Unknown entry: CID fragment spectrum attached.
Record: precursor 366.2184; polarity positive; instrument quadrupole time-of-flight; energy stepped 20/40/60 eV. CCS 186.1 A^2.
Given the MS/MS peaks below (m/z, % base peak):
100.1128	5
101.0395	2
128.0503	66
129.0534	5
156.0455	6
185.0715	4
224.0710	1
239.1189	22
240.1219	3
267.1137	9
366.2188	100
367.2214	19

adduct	[M+H]+
formula	C22H27N3O2
smiles	C1CC(C(=O)N2CCCCCC2)CCN1C(=O)c1nccc2ccccc12
